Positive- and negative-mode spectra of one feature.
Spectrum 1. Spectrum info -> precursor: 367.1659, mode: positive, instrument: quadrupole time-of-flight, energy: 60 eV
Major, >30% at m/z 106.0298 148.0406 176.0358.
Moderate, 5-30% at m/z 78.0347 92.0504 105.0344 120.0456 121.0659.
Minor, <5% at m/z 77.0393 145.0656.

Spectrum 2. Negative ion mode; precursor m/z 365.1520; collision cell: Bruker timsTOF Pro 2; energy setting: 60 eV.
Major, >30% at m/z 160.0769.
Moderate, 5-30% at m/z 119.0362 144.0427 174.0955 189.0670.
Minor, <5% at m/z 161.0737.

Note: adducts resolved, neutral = 366.1586 from 367.1659 as [M+H]+; 366.1593 from 365.1520 as [M-H]-.
formula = C21H22N2O4
fragments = from the [M+H]+ precursor, 176.0358 C9H6NO3+, 148.0406 C8H6NO2+, 120.0456 C7H6NO+, 106.0298 C6H4NO+, 92.0504 C6H6N+
smiles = COc1ccc2c(c1)CC(C)N(C(=O)c1ccc3c(c1)OCC(=O)N3)C2C
name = 7-(6-methoxy-1,3-dimethyl-1,2,3,4-tetrahydroisoquinoline-2-carbonyl)-3,4-dihydro-2H-1,4-benzoxazin-3-one
